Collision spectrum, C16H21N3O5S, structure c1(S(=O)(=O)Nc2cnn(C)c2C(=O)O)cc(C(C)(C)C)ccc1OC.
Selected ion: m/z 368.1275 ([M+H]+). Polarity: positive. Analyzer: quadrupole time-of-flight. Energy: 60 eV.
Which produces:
**S (> 30 %)** 91.055 [C7H7+] 96.056 [C4H6N3+] 105.071 133.066 179.053 [C10H11OS+] 196.056
**M (5–30 %)** 77.039 [C6H5+] 79.055 [C6H7+] 103.055 107.050 [C7H7O+] 108.058 115.055 117.071 [C9H9+] 118.079 [C9H10+] 119.086 [C9H11+] 123.043 139.022 147.080 [C10H11O+] 148.089 162.092
CCS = 192.3
